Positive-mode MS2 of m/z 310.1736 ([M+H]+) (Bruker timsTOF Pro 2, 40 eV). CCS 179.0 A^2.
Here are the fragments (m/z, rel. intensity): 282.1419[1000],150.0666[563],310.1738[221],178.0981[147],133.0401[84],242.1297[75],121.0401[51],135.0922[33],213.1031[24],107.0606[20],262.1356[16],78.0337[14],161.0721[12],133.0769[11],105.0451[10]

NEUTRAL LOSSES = C2H4 (ethylene) to 282.1419
FORMULA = C16H21F2N3O
SMILES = O=C(NC1(C(F)F)CCCCC1)c1ccc(N2CCC2)nc1
